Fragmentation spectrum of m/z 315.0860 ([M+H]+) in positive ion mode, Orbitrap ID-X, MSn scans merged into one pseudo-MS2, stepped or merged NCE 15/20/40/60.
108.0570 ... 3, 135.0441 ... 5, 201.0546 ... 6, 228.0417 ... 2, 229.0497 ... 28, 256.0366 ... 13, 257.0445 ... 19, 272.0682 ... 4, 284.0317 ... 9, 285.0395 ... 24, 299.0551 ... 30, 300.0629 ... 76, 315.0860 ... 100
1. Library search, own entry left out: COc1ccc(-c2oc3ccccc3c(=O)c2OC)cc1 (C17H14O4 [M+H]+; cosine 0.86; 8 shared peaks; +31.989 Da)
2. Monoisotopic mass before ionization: 314.0790
3. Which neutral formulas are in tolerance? C9H15F5O6 (-0.5 ppm), C17H14O6 (-1.0 ppm), C13H11ClN8 (-2.5 ppm), C10H20ClN2O5P (-3.5 ppm), C10H20ClFN4S2 (-4.7 ppm); 36 CHNOPSFCl formulas within 5 ppm
4. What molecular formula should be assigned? C17H14O6
5. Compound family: Phenylpropanoids and polyketides / Flavonoids
6. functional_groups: phenol, methoxy, benzene ring
7. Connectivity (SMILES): COc1ccc(-c2oc3cc(O)cc(O)c3c(=O)c2OC)cc1
8. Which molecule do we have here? Ermanin
9. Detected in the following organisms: Tanacetum microphyllum, Agnorhiza bolanderi, Zingiber zerumbet and 6 more
